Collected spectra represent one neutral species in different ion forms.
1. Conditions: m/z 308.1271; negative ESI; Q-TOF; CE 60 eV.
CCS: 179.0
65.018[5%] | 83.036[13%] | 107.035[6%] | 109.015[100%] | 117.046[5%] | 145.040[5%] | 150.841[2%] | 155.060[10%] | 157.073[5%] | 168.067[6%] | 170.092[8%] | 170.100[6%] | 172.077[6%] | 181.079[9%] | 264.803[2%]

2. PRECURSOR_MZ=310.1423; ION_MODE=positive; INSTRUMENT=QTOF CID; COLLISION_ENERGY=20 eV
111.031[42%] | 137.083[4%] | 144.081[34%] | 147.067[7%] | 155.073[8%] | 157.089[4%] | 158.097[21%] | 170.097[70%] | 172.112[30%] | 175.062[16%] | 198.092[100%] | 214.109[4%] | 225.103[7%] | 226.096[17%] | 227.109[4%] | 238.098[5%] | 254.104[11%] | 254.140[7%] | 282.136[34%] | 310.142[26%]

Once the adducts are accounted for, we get 309.1344 from 308.1271 as [M-H]-; 309.1350 from 310.1423 as [M+H]+.
{"formula": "C15H15N7O", "fragments": "from the [M+H]+ precursor, 226.096 C13H12N3O+, 111.031 C3H3N4O+", "smiles": "O=C(Nc1nnc[nH]1)c1nnn(-c2ccc(C)cc2)c1C1CC1", "name": "5-cyclopropyl-1-(4-methylphenyl)-N-(4H-1,2,4-triazol-3-yl)-1H-1,2,3-triazole-4-carboxamide"}
